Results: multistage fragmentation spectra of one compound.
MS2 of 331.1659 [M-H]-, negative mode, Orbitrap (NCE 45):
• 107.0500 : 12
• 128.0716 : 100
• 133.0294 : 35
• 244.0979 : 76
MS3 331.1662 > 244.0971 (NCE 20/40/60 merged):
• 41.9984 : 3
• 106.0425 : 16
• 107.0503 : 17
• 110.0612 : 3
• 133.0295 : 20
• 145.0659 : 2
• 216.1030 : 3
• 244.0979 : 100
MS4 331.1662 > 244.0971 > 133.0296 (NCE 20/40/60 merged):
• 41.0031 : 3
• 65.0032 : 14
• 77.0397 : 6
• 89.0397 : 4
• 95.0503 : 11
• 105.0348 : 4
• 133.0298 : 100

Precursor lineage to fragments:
C18H23N2O4- -(C4H9NO)-> C14H14NO3- -(C6H9NO)-> C8H5O2-
{"formula": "C18H24N2O4", "smiles": "O=C(Cc1cccc(O)c1)N1CCC(C(=O)N2CCOCC2)CC1"}
